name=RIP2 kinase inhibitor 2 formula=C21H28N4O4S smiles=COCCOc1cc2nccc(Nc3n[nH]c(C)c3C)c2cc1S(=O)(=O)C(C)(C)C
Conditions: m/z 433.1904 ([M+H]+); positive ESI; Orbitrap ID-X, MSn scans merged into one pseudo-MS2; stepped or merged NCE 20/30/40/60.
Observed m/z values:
81.0334 [15] 132.0683 [14] 156.0557 [6] 202.0614 [13] 211.0982 [6] 212.0822 [13] 214.0437 [8] 225.1138 [40] 226.1218 [55] 253.1087 [100]
254.1165 [32] 255.0702 [22] 255.1243 [7] 267.1244 [7] 281.1404 [12] 283.0653 [8] 336.0075 [9] 359.1174 [13] 377.1284 [67] 433.1905 [25]
